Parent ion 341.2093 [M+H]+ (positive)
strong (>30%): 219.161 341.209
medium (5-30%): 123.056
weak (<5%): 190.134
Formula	C18H24N6O
Fragments	219.161 C12H19N4+; 123.056 C6H7N2O+
Rdbe	10
Smiles	O=C(CCc1c[nH]cn1)N1CC(c2nc(C3CC3)n[nH]2)C(C2CC2)C1
Instrument	Bruker timsTOF Pro 2
Collision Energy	20 eV
Ccs	192.6
